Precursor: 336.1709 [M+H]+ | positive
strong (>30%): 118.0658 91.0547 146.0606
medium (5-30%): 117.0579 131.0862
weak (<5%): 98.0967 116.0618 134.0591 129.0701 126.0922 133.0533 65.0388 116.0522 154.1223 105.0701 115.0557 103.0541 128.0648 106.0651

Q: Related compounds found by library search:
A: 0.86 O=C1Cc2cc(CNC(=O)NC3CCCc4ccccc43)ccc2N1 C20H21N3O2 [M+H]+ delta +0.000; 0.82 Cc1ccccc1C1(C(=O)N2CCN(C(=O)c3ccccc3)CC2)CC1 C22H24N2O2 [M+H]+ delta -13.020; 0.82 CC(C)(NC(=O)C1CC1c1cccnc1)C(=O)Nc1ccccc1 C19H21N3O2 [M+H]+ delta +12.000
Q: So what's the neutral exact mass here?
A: 335.1634
Q: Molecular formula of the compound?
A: C20H21N3O2
Q: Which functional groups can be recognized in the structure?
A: lactam; urea; benzene ring
Q: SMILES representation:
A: O=C1Cc2cc(CNC(=O)NCC3CC3c3ccccc3)ccc2N1
Q: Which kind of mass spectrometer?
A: Bruker timsTOF Pro 2
Q: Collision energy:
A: 60 eV
Q: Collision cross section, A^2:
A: 184.3
